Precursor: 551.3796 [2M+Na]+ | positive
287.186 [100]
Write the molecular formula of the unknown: C14H24N4O
MS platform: Bruker timsTOF Pro 2
Collision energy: 60 eV
Collision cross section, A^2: 255.3
